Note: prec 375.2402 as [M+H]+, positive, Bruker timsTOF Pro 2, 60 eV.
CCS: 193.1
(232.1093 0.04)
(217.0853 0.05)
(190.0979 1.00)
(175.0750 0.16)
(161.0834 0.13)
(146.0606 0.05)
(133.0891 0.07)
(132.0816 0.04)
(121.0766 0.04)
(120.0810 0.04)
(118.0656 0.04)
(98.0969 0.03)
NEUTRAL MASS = 374.2318
CANDIDATE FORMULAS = C20H30N4O3 (+3.0 ppm), C18H32F2N4S (+3.6 ppm), C15H31ClN8O (+5.3 ppm); 31 CHNOPSFCl formulas within 10 ppm
FORMULA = C20H30N4O3
SMILES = CCOCC1CCCN(C(=O)CCc2c(C)nc3c(c2C)c(=O)[nH]n3C)C1
